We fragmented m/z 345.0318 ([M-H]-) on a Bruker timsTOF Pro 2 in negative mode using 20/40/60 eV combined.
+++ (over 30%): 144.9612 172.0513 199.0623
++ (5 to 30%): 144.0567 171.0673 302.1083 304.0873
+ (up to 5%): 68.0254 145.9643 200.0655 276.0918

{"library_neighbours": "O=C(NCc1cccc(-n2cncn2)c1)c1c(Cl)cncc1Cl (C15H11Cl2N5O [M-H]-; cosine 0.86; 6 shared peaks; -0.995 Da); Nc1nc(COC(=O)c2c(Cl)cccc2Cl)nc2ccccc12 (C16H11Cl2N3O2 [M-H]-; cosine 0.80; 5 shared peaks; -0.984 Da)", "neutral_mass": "346.0388", "formula": "C16H12Cl2N4O", "precursor_ion": "C16H11Cl2N4O-", "smiles": "O=C(NCc1cccc(-n2cncn2)c1)c1c(Cl)cccc1Cl", "name": "2,6-dichloro-N-{[3-(1H-1,2,4-triazol-1-yl)phenyl]methyl}benzamide"}
